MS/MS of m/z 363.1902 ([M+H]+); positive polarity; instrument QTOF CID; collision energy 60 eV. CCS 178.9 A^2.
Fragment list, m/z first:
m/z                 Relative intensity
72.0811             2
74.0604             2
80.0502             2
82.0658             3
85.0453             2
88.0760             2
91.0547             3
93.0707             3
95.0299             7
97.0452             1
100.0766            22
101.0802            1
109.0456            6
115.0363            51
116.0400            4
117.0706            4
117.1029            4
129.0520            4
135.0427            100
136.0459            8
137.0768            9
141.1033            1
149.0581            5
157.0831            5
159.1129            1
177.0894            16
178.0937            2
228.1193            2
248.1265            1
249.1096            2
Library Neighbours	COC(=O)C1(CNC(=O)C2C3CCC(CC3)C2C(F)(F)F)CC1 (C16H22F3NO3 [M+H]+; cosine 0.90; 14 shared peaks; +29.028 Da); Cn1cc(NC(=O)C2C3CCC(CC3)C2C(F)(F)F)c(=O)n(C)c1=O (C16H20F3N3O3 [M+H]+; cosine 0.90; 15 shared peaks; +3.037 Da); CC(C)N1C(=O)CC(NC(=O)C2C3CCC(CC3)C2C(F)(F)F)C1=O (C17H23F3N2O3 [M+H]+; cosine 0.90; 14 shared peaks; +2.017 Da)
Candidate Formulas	C16H30ClF3O3 (-1.7 ppm), C17H25F3N2O3 (+3.3 ppm), C15H22N8O3 (+4.0 ppm); 56 CHNOPSFCl formulas within 10 ppm
Formula	C17H25F3N2O3
Fragments	177.0894 C9H12F3+; 135.0427 C6H6F3+; 100.0766 C5H10NO+
Diagnostic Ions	100.0766 = methylene-morpholinium
Smiles	CC(=O)NCC1CN(C(=O)C2C3CCC(CC3)C2C(F)(F)F)CCO1
